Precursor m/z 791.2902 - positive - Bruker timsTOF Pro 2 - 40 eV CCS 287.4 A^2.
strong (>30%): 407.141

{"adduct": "[2M+Na]+", "formula": "C21H24N2O3S", "precursor_ion": "C42H48N4NaO6S2+", "rdbe": "11"}
